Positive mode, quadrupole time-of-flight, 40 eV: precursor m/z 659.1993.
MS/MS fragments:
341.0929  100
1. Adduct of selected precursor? [2M+Na]+
2. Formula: C16H18N2O3S
